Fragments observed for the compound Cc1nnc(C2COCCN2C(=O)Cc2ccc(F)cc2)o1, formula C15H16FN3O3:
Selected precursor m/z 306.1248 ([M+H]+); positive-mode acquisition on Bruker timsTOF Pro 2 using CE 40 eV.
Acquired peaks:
(85.040 0.387)
(86.060 1.000)
(109.045 0.537)
